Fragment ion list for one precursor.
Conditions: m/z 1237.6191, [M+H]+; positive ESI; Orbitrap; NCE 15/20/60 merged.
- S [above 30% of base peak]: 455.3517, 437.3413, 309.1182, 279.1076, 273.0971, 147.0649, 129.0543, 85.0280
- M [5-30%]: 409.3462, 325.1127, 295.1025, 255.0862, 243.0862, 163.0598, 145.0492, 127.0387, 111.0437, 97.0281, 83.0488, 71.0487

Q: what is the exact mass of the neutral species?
1236.6139
Which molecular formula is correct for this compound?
C59H96O27
Is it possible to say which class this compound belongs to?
Prenol lipids
Give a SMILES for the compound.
OCC1(C)C(OC2OCC(O)C(O)C2OC2OC(C)C(O)C(OC3OC(CO)C(O)C(O)C3O)C2O)CCC2(C)C1CCC1(C)C2CC=C2C3CC(C)(C)CCC3(C(=O)OC3OC(COC4OC(CO)C(O)C(O)C4O)C(O)C(O)C3O)CCC21C
What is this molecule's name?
Macranthoidin A
